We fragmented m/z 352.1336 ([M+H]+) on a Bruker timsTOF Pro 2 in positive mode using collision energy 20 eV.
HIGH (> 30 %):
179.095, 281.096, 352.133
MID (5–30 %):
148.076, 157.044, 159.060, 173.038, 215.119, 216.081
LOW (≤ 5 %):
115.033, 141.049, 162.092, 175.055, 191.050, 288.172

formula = C16H21N3O4S
smiles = CCn1cc(S(=O)(=O)N2CCOC(c3cccc(O)c3)C2)nc1C
name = 3-{4-[(1-ethyl-2-methyl-1H-imidazol-4-yl)sulfonyl]morpholin-2-yl}phenol
